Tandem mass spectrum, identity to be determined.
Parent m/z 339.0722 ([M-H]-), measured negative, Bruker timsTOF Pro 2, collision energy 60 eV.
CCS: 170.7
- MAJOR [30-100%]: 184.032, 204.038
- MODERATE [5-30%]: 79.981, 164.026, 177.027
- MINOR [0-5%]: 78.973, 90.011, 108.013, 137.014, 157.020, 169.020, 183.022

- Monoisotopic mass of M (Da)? 340.0806
- Suggest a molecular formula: C14H14F2N4O2S
- What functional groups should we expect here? aniline nitrogen; nitrile; sulfonamide; benzene ring; pyridine; aryl fluoride
- Structure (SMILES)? CCS(=O)(=O)NCCNc1c(C#N)cnc2c(F)cc(F)cc12
- Best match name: N-{2-[(3-cyano-6,8-difluoroquinolin-4-yl)amino]ethyl}ethane-1-sulfonamide
